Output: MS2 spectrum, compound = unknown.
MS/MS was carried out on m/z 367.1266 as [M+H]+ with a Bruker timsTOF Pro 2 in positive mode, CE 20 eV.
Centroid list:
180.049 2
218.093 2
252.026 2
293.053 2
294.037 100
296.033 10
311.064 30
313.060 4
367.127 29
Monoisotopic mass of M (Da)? 366.1184
What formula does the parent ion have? C16H23N4O2S2+
Can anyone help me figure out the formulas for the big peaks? 311.064 C12H15N4O2S2+, 294.037 C12H12N3O2S2+
Can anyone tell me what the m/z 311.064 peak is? C12H15N4O2S2+
What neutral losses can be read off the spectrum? C4H8 (butene) to 311.064
Candidate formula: C16H22N4O2S2
How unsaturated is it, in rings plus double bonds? 8
Key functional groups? amide, aniline nitrogen, thioether, benzene ring
Q: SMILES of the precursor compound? CCOc1ccccc1Nc1nnc(SCC(=O)NC(C)(C)C)s1
